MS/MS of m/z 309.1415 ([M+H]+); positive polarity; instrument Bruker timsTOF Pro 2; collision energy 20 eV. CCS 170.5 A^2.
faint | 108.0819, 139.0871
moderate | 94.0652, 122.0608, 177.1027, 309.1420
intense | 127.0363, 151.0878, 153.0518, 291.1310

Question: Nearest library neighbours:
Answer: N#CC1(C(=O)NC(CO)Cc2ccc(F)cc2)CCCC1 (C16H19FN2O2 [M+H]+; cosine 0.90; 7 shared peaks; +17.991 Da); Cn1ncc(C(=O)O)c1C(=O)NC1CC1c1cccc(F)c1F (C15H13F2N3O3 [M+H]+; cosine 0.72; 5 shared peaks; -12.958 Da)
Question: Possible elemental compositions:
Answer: C18H22ClFO (-0.3 ppm), C16H18F2N2O2 (+1.9 ppm), C18H25ClS (-7.5 ppm); 33 CHNOPSFCl formulas within 10 ppm
Question: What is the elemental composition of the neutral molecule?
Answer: C16H18F2N2O2
Question: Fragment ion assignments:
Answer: 291.1310 C16H17F2N2O+, 177.1027 C10H13N2O+, 153.0518 C9H7F2+, 127.0363 C7H5F2+, 94.0652 C6H8N+
Question: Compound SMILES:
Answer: C1CCCC1(C#N)C(=O)NCC(O)Cc1ccc(F)cc1F
